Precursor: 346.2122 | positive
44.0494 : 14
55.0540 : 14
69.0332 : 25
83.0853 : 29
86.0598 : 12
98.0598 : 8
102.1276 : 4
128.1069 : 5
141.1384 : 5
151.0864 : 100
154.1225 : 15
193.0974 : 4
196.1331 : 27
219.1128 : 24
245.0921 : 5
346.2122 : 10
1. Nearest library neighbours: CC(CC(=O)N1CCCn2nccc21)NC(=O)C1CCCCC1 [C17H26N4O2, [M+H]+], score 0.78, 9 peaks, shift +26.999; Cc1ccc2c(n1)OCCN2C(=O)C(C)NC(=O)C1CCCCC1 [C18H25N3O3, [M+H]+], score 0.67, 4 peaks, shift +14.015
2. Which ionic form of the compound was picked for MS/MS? [M+H]+
3. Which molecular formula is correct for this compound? C19H27N3O3
4. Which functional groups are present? amide, pyridine
5. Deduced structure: Cc1cnc2c(c1)N(C(=O)CC(C)NC(=O)C1CCCCC1)CCO2
6. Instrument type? Orbitrap ID-X
7. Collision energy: merged NCE 20/30/60
